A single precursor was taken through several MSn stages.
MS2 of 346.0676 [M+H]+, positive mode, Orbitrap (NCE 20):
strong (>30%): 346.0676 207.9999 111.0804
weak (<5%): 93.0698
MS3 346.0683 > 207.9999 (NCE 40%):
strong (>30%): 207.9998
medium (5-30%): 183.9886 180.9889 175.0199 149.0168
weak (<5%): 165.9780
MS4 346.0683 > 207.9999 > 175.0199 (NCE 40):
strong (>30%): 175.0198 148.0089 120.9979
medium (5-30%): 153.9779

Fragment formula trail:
C16H16N3O2S2+ -(C8H10O2)-> C8H6N3S2+ -(HS)-> C8H5N3S+
formula	C16H15N3O2S2
smiles	O=C(Nc1nc2ccc3scnc3c2s1)C1OCC2CCCC21
